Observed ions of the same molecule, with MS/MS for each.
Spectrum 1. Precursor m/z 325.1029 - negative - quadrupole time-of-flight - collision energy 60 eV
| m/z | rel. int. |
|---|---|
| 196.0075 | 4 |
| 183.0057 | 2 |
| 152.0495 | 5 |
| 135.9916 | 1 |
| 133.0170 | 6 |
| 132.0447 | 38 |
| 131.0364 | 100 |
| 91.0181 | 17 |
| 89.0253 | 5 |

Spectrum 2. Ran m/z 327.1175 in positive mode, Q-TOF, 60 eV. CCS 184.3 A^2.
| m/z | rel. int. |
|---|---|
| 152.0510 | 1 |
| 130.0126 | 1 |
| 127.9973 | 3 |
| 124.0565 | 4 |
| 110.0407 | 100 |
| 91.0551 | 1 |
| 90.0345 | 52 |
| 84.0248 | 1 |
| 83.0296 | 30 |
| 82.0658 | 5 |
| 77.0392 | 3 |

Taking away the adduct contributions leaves 326.1102 from 325.1029 as [M-H]-, 326.1102 from 327.1175 as [M+H]+.
Q: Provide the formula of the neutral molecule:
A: C15H19FN2O3S
Q: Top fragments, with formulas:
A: from the [M+H]+ precursor, 127.9973 C5H3FNS+; 124.0565 C7H7FN+; 110.0407 C6H5FN+; 82.0658 C5H8N+
Q: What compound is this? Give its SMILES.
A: CC(=O)Nc1cc(S(=O)(=O)NC2CC2C2CCC2)ccc1F
